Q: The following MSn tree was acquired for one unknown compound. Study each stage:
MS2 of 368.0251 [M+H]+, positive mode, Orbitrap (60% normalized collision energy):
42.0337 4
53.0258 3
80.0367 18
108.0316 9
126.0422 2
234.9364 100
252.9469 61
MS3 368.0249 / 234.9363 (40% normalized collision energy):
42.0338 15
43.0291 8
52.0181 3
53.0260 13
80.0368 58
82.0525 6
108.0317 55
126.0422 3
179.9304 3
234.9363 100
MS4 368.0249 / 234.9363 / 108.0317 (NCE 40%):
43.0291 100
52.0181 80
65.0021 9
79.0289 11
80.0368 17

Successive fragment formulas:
C14H15IN3O+, minus C9H11N gives C5H4IN2O+, minus I gives C5H4N2O+
1. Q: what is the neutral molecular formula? C14H14IN3O
2. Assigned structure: CC1Cc2ccccc2N1C(=O)c1nn(C)cc1I
